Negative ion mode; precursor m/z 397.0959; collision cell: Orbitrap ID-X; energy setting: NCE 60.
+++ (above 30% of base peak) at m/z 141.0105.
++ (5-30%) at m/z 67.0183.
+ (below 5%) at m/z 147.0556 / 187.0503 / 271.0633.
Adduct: [M-H]-
Candidate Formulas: C19H21ClF2N2OS (+0.1 ppm), C10H17F3N10S2 (+0.1 ppm), C21H19ClN2O4 (-0.4 ppm), C19H15FN4O5 (+1.3 ppm), C17H17F3N4O2S (+1.9 ppm); 94 CHNOPSFCl formulas within 5 ppm
Formula: C21H19ClN2O4
Fragments: 67.0183 C4H3O-
Smiles: Cc1ccc(NC(=O)c2ccco2)cc1NC(=O)COc1ccc(Cl)cc1C
Name: N-(3-{[(4-chloro-2-methylphenoxy)acetyl]amino}-4-methylphenyl)-2-furamide
